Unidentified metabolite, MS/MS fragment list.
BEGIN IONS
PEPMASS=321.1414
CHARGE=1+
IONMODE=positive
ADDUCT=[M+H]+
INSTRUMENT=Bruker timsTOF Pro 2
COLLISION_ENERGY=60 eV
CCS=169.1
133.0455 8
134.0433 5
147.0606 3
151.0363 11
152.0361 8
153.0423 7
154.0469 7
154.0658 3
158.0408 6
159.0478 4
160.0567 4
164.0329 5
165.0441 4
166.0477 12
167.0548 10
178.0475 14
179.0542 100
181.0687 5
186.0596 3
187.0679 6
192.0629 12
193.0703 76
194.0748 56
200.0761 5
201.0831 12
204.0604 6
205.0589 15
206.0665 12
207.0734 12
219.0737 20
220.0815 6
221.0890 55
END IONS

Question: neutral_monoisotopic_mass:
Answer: 320.1336
Question: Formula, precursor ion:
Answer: C17H19F2N2O2+
Question: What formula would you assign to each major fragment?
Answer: 221.0890 C12H11F2N2+, 219.0737 C12H9F2N2+, 179.0542 C10H7F2N+
Question: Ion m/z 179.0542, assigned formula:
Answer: C10H7F2N+
Question: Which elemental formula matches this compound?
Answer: C17H18F2N2O2
Question: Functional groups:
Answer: aniline nitrogen, benzene ring, pyridine, morpholine, aryl fluoride
Question: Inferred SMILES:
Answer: Cc1cc(N2CCOC3(CCOC3)C2)c2ccc(F)c(F)c2n1
